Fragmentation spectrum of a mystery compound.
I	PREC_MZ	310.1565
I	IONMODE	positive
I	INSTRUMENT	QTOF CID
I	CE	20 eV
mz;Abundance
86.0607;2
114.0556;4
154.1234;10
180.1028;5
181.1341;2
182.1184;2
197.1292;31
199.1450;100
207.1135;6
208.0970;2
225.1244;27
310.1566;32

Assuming [M+H]+, what neutral mass results? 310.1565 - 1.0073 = 309.1492 Da.
Q: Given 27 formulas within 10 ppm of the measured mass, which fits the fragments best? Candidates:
C8H20FN9OS -1.1 ppm, 100%
C15H20FN3O3 +1.1 ppm, 100%
C8H17F2N9O2 +6.1 ppm, 100%
C11H16FN9O +9.8 ppm, 100%
Explained-intensity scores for C15H20FN3O3 and C8H17F2N9O2 are indistinguishable; the molecular formula is C15H20FN3O3 (+1.1 ppm, RDBE 7).
Major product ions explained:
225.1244 C11H17N2O3+, loss of C4H4FN
199.1450 C10H19N2O2+, loss of C5H2FNO
154.1234 C9H16NO+, loss of C6H5FN2O2
114.0556 C5H8NO2+, loss of C10H13FN2O
Which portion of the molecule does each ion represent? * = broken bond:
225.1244 *C(=O)N1CCC(C2CCC(C(N)=O)O2)CC1
199.1450 *N1CCC(C2CCC(C(N)=O)O2)CC1
154.1234 *C1CCC(C2CCN(*)CC2)O1
114.0556 *C1CCC(C(N)=O)O1
Hence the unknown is NC(=O)C1CCC(C2CCN(C(=O)c3cc(F)c[nH]3)CC2)O1, corresponding to C15H20FN3O3.
Chiral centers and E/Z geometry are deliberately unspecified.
